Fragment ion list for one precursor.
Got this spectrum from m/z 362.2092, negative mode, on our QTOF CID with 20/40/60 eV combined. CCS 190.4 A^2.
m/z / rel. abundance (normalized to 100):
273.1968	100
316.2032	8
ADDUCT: [M+HCOO]-
FORMULA: C18H27N3O2
GROUPS: amide, urea, benzene ring, piperidine
SMILES: CC(C)(CNC(=O)C1CCCN(C(N)=O)C1)c1cccc(C)c1
NAME: N3-[2-methyl-2-(3-methylphenyl)propyl]piperidine-1,3-dicarboxamide
